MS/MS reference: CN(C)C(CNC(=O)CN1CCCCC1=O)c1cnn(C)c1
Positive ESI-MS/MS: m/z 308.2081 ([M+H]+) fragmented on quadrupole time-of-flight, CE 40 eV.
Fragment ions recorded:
112.076 100 C6H10NO+
84.081 37 C5H10N+
140.071 24 C7H10NO2+
